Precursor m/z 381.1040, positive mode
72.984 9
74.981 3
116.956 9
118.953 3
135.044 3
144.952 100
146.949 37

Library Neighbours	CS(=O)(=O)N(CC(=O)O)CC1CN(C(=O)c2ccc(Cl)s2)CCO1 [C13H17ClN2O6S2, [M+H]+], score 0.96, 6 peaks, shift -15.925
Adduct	[M+H]+
Candidate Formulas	C9H14F6N8S (+0.2 ppm), C18H21ClN2O3S (+1.5 ppm), C14H21ClN2O8 (-5.1 ppm); 168 CHNOPSFCl formulas within 10 ppm
Formula	C18H21ClN2O3S
Groups	amide, methoxy, tertiary amine, benzene ring, morpholine, thiophene, aryl chloride
Smiles	COc1ccc(C(CNC(=O)c2ccc(Cl)s2)N2CCOCC2)cc1
Instrument	Bruker timsTOF Pro 2
Collision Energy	60 eV
Ccs	190.6
